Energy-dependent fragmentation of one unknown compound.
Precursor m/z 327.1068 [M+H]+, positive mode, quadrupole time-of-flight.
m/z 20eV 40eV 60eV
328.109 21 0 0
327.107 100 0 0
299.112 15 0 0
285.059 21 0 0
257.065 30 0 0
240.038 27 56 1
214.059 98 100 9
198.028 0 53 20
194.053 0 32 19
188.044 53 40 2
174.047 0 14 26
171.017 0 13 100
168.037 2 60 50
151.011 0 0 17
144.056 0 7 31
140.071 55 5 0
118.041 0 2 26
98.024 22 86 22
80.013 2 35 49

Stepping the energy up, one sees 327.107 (C14H14F3N4O2+) lose its lead to 171.017 (C7H2F3N2+).
- Write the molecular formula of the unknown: C14H13F3N4O2
- Enter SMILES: CC(C)N1C(=O)CC(Nc2nc(C(F)(F)F)ccc2C#N)C1=O
